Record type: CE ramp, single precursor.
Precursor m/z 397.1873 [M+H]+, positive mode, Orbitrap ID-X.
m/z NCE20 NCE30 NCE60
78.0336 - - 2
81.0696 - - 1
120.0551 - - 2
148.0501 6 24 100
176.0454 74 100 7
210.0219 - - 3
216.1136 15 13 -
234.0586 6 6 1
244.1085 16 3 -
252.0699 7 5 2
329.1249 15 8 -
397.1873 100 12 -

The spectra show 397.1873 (C21H25N4O4+) as the strongest signal at low energy, with 148.0501 (C7H6N3O+) taking its place at high energy.
fragments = 329.1249 C16H17N4O4+, 244.1085 C13H14N3O2+, 216.1136 C12H14N3O+, 176.0454 C8H6N3O2+, 148.0501 C7H6N3O+
formula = C21H24N4O4
smiles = COc1ccc(OC)c(NC(=O)Cn2c(=O)n(C3CCCC3)c3ncccc32)c1
name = 2-{3-CYCLOPENTYL-2-OXO-1H,2H,3H-IMIDAZO[4,5-B]PYRIDIN-1-YL}-N-(2,5-DIMETHOXYPHENYL)ACETAMIDE
